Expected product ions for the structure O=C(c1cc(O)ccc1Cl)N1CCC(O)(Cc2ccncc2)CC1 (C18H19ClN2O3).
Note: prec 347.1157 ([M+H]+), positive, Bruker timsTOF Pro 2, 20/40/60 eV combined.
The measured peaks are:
High, 30-100%:
94.0657 [C6H8N+] 154.9900 [C7H4ClO2+] 347.1161 [C18H20ClN2O3+]
Mid, 5-30%:
93.0578 [C6H7N+] 99.0000 [C5H4Cl+] 126.9950 [C6H4ClO+] 172.0163 [C7H7ClNO2+] 329.1055 [C18H18ClN2O2+]
Low, 0-5%:
78.0345 [C5H4N+] 158.0967 [C11H12N+] 254.0580 [C12H13ClNO3+]
Ion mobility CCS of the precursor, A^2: 189.5
